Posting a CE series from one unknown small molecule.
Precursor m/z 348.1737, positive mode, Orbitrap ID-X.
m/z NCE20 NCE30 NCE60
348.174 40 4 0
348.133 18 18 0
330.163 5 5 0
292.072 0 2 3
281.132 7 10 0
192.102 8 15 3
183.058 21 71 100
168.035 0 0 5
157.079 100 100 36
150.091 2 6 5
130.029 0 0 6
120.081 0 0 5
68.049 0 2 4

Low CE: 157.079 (C7H13N2S+) most intense. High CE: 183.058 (C8H11N2OS+) most intense.
1. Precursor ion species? [M+H]+
2. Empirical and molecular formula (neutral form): C18H25N3O2S
3. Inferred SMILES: c1cccn1C1(CC(=O)Nc2nc(C(C)(C)C)cs2)CCOCC1
